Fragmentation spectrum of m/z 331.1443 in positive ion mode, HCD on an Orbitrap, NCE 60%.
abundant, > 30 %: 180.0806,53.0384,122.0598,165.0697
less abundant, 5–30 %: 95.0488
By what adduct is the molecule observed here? [M+H-H2O]+. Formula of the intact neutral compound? C21H20N2O3. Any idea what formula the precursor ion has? C21H19N2O2+. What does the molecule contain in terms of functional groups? amide; benzene ring. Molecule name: N'-(3-ethoxybenzylidene)-2-(2-naphthyloxy)acetohydrazide. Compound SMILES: C(=O)(COc1ccc2ccccc2c1)NN=Cc1cccc(OCC)c1.
